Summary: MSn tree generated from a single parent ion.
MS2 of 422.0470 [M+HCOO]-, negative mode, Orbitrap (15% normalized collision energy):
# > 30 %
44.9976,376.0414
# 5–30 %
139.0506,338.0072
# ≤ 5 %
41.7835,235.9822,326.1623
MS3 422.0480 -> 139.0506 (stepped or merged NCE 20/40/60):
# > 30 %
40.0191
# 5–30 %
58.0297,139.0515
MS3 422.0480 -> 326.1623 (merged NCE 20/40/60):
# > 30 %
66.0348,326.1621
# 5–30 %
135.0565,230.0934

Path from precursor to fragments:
C16H17BrN5O4- -(C10H10BrN3O2)-> C6H7N2O2-
{"formula": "C15H16BrN5O2", "smiles": "CN1CCC(NC(=O)Nc2cnn(-c3ccccc3Br)c2)C1=O"}
